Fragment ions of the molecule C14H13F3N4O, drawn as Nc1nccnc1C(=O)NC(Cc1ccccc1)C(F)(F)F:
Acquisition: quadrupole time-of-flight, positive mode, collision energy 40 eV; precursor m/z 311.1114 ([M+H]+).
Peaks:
94.0404(100) (C4H4N3+),
67.0296(10),
122.0352(7) (C5H4N3O+),
109.0453(5)
